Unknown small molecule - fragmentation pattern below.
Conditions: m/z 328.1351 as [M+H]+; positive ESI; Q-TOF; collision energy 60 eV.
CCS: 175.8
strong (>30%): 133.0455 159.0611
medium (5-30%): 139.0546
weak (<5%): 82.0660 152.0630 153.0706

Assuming [M+H]+, what neutral mass results? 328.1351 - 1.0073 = 327.1278 Da.
Within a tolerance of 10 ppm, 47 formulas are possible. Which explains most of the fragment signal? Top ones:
C19H18FNO3 +2.3 ppm, 100%
C17H20F3NS +3.0 ppm, 100%
C9H16F3N7O3 +3.5 ppm, 100%
C17H15F2N5 -5.3 ppm, 100%
While C19H18FNO3 and C17H15F2N5 explain an equal share of the peaks, the assignment goes to C19H18FNO3 (+2.3 ppm, RDBE 11).
Fragment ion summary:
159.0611 C11H8F+, loss of C8H11NO3
139.0546 C11H7+, loss of C8H12FNO3
Which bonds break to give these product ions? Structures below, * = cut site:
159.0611 *Cc1ccc(F)c2ccccc12
139.0546 *Cc1ccc(*)c2ccccc12
We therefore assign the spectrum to O=C(O)C1C2CN(C(=O)CCc3ccc(F)c4ccccc34)CC21, a compound of formula C19H18FNO3.
